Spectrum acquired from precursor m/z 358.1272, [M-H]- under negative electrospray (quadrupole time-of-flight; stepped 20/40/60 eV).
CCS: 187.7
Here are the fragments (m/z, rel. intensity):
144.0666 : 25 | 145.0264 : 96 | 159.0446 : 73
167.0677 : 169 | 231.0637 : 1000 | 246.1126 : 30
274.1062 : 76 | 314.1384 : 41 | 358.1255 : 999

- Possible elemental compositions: C17H20F3NO4 (+0.1 ppm), C14H25Cl2F2N3O (+0.6 ppm), C15H17F4N5O (-6.8 ppm), C15H28ClF2NS2 (+7.0 ppm), C20H25NOS2 (-9.1 ppm); 76 CHNOPSFCl formulas within 10 ppm
- Candidate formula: C17H20F3NO4
- Note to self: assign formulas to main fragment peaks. 274.1062 C13H15F3NO2-, 167.0677 C10H9F2-, 145.0264 C7H4F3-
- Any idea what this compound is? 2-(4-{2-methyl-3-[3-(trifluoromethyl)phenyl]propanoyl}morpholin-2-yl)acetic acid
- Suggested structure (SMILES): CC(Cc1cccc(C(F)(F)F)c1)C(=O)N1CCOC(CC(=O)O)C1
